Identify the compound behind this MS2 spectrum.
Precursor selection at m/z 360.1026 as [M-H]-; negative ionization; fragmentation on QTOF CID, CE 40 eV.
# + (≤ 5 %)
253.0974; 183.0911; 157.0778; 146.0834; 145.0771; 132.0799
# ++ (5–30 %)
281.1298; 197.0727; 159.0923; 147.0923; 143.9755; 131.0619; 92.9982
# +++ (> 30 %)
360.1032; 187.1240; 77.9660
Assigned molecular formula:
C17H19N3O4S
Write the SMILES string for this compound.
Cc1cccc2c1N(C1CC1)CCN2C(=O)c1ccc(S(N)(=O)=O)o1
